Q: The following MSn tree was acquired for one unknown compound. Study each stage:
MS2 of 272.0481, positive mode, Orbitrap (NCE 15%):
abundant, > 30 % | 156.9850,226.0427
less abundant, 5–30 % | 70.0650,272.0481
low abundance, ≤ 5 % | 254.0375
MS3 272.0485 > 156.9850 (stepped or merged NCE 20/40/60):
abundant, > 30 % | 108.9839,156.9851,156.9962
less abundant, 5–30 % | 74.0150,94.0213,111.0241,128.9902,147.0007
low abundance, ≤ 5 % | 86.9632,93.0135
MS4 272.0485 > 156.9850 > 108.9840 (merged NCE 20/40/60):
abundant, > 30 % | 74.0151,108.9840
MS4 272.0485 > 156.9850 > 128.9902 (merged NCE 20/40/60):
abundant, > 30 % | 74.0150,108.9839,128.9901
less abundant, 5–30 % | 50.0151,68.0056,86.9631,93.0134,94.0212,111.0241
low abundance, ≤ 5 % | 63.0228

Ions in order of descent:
C12H12ClFNO3+ -(C5H9NO2)-> C7H3ClFO+ -(CHFO)-> C6H2Cl+
C12H12ClFNO3+ -(C5H9NO2)-> C7H3ClFO+ -(CO)-> C6H3ClF+
What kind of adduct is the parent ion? [M+H]+
Which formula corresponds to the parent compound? C12H11ClFNO3
Deduced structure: O=C(O)C1CCCN1C(=O)c1cccc(F)c1Cl
Which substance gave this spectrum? (2R)-1-(2-chloro-3-fluorobenzoyl)pyrrolidine-2-carboxylic acid
